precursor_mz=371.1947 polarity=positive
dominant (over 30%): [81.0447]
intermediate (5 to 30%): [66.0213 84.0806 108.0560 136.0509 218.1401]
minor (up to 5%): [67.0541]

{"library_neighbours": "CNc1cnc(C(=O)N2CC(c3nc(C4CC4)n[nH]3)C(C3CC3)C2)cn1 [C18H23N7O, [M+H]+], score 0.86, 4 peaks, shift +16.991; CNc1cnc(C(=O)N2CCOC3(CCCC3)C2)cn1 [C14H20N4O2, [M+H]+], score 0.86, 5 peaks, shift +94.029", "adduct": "[M+H]+", "neutral_mass": "370.1866", "formula": "C17H22N8O2", "fragments": "108.0560 C5H6N3+; 84.0806 C5H10N+; 81.0447 C4H5N2+", "rdbe": "11", "smiles": "n1cc(C(=O)NC2CCCC2NC(=O)c2cnc(NC)cn2)ncc1NC", "instrument": "Bruker timsTOF Pro 2", "collision_energy": "60 eV", "ccs": "193.7"}
